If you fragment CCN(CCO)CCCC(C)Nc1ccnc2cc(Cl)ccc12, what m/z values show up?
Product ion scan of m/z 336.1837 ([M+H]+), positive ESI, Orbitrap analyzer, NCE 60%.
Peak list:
58.065 15
69.070 30
72.081 11
90.091 8
102.091 63
156.068 12
158.154 12
164.026 8
179.037 100
191.037 58
205.053 20
247.099 37
